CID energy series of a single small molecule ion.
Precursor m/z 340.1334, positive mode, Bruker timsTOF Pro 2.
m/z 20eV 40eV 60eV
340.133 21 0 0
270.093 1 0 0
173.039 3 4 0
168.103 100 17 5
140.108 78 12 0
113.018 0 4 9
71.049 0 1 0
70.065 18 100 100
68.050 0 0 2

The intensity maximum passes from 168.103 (C9H14NO2+) at low energy to 70.065 (C4H8N+) at high energy.
adduct	[M+H]+
fragments	168.103 C9H14NO2+; 140.108 C8H14NO+; 70.065 C4H8N+
formula	C15H21N3O4S
smiles	COC(=O)Cc1csc(NC(=O)C2CCCN2C(=O)C(C)C)n1
